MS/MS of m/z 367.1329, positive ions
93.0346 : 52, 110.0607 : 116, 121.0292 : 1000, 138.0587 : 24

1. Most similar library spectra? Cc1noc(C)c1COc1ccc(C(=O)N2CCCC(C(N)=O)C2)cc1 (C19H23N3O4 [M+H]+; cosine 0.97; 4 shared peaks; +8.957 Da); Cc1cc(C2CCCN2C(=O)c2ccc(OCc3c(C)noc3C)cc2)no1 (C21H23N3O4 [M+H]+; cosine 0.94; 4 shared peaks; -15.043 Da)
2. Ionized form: [M+H]+
3. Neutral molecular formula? C17H22N2O5S
4. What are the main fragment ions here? 121.0292 C7H5O2+, 110.0607 C6H8NO+, 93.0346 C6H5O+
5. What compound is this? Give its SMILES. Cc1noc(C)c1COc1ccc(C(=O)NCCCS(C)(=O)=O)cc1
6. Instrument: Bruker timsTOF Pro 2
7. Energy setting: 40 eV
8. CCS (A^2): 191.4
